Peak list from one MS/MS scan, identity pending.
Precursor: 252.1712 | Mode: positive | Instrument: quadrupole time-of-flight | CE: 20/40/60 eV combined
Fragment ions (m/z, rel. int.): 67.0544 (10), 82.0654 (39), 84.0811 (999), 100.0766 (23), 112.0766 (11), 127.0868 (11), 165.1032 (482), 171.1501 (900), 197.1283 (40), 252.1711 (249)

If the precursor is [M+H]+, then M = 252.1712 - 1.0073 = 251.1639 Da.
Note: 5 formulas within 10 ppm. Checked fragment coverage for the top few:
C13H21N3O2 +2.2 ppm, 100%
C10H22FN3O3 -2.4 ppm, 76%
C11H26NO3P -4.4 ppm, 60%
C12H26ClNO2 -5.1 ppm, 19%
C8H22ClN7 +5.6 ppm, 96%
Assigning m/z 100.0766 as C5H10NO+ works for C13H21N3O2; the same peak has no subformula in C8H22ClN7.
Formula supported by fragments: C13H21N3O2, +2.2 ppm, RDBE 5.
The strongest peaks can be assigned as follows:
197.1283 C10H17N2O2+, loss of C3H5N
171.1501 C9H19N2O+, loss of C4H3NO
165.1032 C9H13N2O+, loss of morpholine (C4H9NO)
84.0811 C5H10N+, loss of C8H12N2O2
82.0654 C5H8N+, loss of C8H14N2O2
Substructure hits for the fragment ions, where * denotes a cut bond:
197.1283 *C(=O)N1CCCC1CN1CCOCC1
171.1501 *N1CCCC1CN1CCOCC1
165.1032 *CC1CCCN1C(=O)NCC#C
84.0811 *CC1CCCN1*
The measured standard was 2-[(morpholin-4-yl)methyl]-N-(prop-2-yn-1-yl)pyrrolidine-1-carboxamide (C13H21N3O2), SMILES C(#C)CNC(=O)N1CCCC1CN1CCOCC1.
